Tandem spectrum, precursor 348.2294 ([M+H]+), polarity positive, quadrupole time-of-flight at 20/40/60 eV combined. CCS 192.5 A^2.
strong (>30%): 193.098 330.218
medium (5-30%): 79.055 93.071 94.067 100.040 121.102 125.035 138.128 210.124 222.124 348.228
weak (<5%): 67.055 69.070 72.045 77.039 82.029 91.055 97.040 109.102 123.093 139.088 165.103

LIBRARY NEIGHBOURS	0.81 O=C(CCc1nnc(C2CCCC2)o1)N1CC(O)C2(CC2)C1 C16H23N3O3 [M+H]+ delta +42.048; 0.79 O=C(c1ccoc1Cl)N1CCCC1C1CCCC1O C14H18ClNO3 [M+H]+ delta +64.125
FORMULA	C19H29N3O3
NEUTRAL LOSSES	H2O (water) to 330.218
SMILES	O=C(CCc1nnc(C2CCCC2)o1)N1CCC2(O)CCCCC2C1
